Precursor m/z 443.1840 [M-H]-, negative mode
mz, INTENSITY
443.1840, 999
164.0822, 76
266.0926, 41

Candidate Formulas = C23H32Cl2F2N2 (+0.5 ppm), C24H24N6O3 (+0.6 ppm), C21H30F6OS (-2.0 ppm), C21H28ClF3N4O (+2.0 ppm), C24H27ClF2N4 (+4.6 ppm); 87 CHNOPSFCl formulas within 5 ppm
Formula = C24H24N6O3
Fragments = 266.0926 C15H12N3O2-; 164.0822 C8H10N3O-
Smiles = C1c2c(nc3cc(-c4ccc(OC)cc4)[nH]n3c2=O)CCN1C(=O)c1n[nH]c2c1CCCC2
Instrument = Orbitrap ID-X
Collision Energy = NCE 20%
